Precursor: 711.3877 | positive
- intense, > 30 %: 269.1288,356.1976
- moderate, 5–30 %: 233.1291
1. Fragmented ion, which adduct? [2M+H]+
2. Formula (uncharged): C20H25N3O3
3. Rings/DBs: 10
4. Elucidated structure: Cc1c(NCc2noc3c2CCCC3)cccc1C(=O)N1CCOCC1
5. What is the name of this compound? 2-methyl-3-(morpholine-4-carbonyl)-N-[(4,5,6,7-tetrahydro-1,2-benzoxazol-3-yl)methyl]aniline
6. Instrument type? Bruker timsTOF Pro 2
7. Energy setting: 40 eV
8. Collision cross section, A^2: 270.6
